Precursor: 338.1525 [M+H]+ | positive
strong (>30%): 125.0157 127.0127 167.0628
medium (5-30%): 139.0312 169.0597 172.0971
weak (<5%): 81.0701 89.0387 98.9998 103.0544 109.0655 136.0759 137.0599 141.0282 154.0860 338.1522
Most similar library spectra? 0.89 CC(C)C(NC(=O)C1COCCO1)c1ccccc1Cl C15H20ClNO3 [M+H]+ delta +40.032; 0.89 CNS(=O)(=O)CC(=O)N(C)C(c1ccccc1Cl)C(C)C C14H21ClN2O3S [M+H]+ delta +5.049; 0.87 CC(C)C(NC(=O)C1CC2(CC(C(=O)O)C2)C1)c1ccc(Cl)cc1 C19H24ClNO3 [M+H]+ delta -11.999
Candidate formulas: C18H24ClNO3 (+2.2 ppm), C24H19NO (-4.3 ppm), C9H23N9OS2 (-4.4 ppm); 49 CHNOPSFCl formulas within 10 ppm
Predicted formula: C18H24ClNO3
Assign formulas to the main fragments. 172.0971 C8H14NO3+, 167.0628 C10H12Cl+, 125.0157 C7H6Cl+
Functional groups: carboxylic acid, amide, benzene ring, aryl chloride
Q: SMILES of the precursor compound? C1(C(=O)O)CCC(C(=O)NC(c2ccc(Cl)cc2)C(C)C)CC1
Substance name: 4-{[1-(4-chlorophenyl)-2-methylpropyl]carbamoyl}cyclohexane-1-carboxylic acid
Instrument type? Bruker timsTOF Pro 2
Collision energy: 20/40/60 eV combined
Collision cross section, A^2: 187.0
